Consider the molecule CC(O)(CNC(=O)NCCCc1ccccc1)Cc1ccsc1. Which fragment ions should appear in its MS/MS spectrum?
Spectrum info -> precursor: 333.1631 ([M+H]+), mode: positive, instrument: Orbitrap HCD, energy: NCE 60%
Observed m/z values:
Dominant (>30%): 97.0102 [C5H5S+]	137.0415 [C8H9S+] | Intermediate (5-30%): 70.0647 [C4H8N+]	91.0538 [C7H7+]	103.0538 [C8H7+]	58.9947 | Minor (<5%): 135.0260 [C8H7S+]	117.0695 [C9H9+]	56.0492 [C3H6N+]
